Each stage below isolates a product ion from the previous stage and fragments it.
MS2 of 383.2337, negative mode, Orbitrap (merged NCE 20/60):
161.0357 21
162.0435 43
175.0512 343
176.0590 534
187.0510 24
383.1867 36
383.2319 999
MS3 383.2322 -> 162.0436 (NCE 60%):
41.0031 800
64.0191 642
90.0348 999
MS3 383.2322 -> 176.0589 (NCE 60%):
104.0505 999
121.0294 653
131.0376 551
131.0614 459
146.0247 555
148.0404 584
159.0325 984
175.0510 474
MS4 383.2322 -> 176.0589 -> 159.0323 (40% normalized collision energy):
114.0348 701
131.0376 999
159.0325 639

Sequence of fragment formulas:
C23H31N2O3- -(C15H25O)-> C8H6N2O2-
C23H31N2O3- -(C14H23O)-> C9H8N2O2- -(H3N)-> C9H5NO2-
{"adduct": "[M-H]-", "formula": "C23H32N2O3", "class": "Isoindoles and derivatives / Isoindoles", "smiles": "C1N=C(N)c2c1cc(O)c1c2OC2(C1)C(C)CCC1C(C)(C)C(O)CCC12C"}
